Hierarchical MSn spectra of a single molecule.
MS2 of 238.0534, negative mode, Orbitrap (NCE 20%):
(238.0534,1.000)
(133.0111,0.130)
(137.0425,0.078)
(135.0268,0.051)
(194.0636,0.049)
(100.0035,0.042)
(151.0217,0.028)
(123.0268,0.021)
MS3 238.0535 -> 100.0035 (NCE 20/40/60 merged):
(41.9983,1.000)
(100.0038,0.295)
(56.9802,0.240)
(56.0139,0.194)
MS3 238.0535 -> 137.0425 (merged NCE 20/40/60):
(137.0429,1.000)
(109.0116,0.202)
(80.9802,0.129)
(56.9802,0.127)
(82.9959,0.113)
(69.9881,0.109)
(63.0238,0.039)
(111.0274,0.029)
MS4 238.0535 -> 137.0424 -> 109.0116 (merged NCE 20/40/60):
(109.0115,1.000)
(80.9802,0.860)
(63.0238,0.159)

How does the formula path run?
C11H12NO3S- -(C8H10S)-> C3H2NO3-
C11H12NO3S- -(C3H3NO3)-> C8H9S- -(C2H4)-> C6H5S-
Which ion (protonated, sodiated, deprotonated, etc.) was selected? [M-H]-. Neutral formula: C11H13NO3S. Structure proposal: O=C(O)CNC(=O)c1cc2c(s1)CCCC2.
